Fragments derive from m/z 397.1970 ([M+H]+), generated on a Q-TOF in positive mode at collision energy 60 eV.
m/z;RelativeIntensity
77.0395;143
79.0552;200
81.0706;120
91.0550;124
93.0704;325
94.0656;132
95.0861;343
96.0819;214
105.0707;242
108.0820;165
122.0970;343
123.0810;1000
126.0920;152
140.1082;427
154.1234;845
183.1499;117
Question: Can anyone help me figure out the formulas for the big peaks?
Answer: 154.1234 C9H16NO+, 140.1082 C8H14NO+, 123.0810 C8H11O+
Question: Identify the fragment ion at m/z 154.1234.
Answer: C9H16NO+
Question: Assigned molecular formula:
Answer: C18H23F3N6O
Question: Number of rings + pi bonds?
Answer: 9
Question: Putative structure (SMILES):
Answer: NCC1CN(Cc2nnnn2-c2ccc(C(F)(F)F)cc2)CC12CCOCC2
